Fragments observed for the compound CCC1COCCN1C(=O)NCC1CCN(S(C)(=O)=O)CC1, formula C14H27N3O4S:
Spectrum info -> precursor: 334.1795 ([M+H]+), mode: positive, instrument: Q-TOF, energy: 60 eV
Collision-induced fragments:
70.0293[100](C3H4NO+) 88.0402[48](C3H6NO2+) 116.1072[29](C6H14NO+) 98.0967[16](C6H12N+) 72.0452[16](C3H6NO+) 85.0891[10](C5H11N+) 84.0817[9](C5H10N+) 100.0392[8](C4H6NO2+)
CCS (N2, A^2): 254.2
